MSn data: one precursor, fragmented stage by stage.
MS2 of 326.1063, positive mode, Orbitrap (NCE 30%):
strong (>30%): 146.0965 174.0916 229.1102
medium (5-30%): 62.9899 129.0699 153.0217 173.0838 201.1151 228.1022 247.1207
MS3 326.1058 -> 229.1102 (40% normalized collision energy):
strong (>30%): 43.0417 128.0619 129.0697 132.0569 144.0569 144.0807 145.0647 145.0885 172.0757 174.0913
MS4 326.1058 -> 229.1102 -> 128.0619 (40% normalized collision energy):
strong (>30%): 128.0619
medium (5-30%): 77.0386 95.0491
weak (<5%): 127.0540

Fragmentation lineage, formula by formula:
C15H20NO5S+ -(CH5O3S)-> C14H15NO2+ -(C4H7NO2)-> C10H8+
adduct	[M+H]+
formula	C15H19NO5S
smiles	CC(C(=O)N1CC(C(=O)O)C(c2ccccc2)C1)S(C)(=O)=O
